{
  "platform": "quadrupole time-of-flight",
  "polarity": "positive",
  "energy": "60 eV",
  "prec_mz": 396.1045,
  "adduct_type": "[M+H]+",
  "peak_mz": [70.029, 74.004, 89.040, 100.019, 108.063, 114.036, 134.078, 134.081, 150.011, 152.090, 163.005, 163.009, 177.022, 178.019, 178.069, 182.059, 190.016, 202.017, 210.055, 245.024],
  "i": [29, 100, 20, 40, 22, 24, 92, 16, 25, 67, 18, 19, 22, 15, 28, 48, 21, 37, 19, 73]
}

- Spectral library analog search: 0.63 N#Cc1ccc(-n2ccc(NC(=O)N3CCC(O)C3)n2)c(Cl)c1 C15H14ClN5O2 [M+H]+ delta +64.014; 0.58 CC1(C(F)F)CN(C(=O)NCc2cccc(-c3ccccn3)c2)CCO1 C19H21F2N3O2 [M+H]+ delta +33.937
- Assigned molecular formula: C17H16ClF2N5O2
- What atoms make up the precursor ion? C17H17ClF2N5O2+
- Key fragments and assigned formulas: 202.017 C10H5ClN3+; 190.016 C9H5ClN3+; 178.069 C7H10F2NO2+; 152.090 C6H12F2NO+; 134.078 C6H10F2N+; 108.063 C4H8F2N+; 100.019 C4H3FNO+; 70.029 C3H4NO+
- Structure, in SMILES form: FC(F)C1(C)CN(C(=O)Nc2ccn(-c3ccc(Cl)cc3C#N)n2)CCO1
- What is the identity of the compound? N-[1-(4-chloro-2-cyanophenyl)-1H-pyrazol-3-yl]-2-(difluoromethyl)-2-methylmorpholine-4-carboxamide
